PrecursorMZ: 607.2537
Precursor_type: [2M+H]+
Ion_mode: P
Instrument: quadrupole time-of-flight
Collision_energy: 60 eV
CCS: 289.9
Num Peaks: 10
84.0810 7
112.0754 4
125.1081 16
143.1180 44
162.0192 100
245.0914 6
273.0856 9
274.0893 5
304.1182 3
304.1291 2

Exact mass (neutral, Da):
303.1219
Neutral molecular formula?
C15H17N3O4
Resolved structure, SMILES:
CNC(=O)C1CCCN(C(=O)c2ccc3oc(=O)[nH]c3c2)C1
Name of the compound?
N-methyl-1-(2-oxo-2,3-dihydro-1,3-benzoxazole-5-carbonyl)piperidine-3-carboxamide
